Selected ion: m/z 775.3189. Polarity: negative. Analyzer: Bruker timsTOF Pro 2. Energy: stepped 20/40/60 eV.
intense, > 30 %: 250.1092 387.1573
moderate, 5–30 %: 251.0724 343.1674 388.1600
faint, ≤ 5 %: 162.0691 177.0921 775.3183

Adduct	[2M-H]-
Formula	C20H24N2O6
Fragments	387.1573 C20H23N2O6-, 343.1674 C19H23N2O4-, 250.1092 C13H16NO4-
Smiles	COc1cc2c(cc1OC)C(CC(=O)O)N(C(=O)Cc1c(C)noc1C)CC2
